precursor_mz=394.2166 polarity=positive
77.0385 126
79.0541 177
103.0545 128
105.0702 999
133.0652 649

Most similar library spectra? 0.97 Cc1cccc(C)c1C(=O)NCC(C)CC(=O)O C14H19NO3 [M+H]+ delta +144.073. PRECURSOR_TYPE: [M+H]+. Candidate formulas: C15H26F3N7O2 (-1.7 ppm), C20H31N3O3S (+1.8 ppm), C17H27N7O4 (-8.0 ppm); 57 CHNOPSFCl formulas within 10 ppm. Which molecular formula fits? C20H31N3O3S. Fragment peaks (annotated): 133.0652 C9H9O+, 105.0702 C8H9+, 103.0545 C8H7+, 79.0541 C6H7+, 77.0385 C6H5+. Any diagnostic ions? 77.0385 = phenyl. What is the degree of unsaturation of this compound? 7. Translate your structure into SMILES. Cc1ccc(C(=O)N2CCN(S(=O)(=O)N(C)C3CCCCC3)CC2)c(C)c1. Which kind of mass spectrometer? Bruker timsTOF Pro 2. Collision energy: 60 eV. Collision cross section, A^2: 199.3.
